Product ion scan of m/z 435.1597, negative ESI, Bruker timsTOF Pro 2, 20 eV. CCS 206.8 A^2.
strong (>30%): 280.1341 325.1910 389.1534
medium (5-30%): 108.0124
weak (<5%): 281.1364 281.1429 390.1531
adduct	[M+HCOO]-
formula	C20H26N2O4S
smiles	Cc1oc(S(=O)(=O)N(C)C)cc1C(=O)NC1CCc2ccc(C(C)C)cc21
name	5-(dimethylsulfamoyl)-2-methyl-N-[6-(propan-2-yl)-2,3-dihydro-1H-inden-1-yl]furan-3-carboxamide
